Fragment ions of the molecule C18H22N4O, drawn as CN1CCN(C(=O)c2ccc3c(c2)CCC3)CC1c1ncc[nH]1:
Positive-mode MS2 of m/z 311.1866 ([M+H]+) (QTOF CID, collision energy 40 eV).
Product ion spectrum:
**Large** 145.065 [C10H9O+]
**Medium** 117.070 [C9H9+]	243.149 [C15H19N2O+]
**Small** 115.055 [C9H7+]
